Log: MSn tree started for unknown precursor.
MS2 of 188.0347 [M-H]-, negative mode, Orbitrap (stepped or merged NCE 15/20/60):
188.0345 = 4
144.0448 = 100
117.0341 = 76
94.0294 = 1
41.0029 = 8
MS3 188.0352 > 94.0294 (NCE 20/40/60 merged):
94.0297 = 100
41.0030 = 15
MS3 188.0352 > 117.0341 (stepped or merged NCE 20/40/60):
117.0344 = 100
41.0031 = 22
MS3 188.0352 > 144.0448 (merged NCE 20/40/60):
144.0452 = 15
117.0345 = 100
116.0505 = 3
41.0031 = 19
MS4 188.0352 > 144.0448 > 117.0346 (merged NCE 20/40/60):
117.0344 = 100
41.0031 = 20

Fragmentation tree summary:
C10H6NO3- -(CO2)-> C9H6NO- -(CHN)-> C8H5O-
1. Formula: C10H7NO3
2. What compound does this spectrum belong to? 4-Phenyloxazole-5-carboxylic acid
3. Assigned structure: O=C(O)c1ocnc1-c1ccccc1
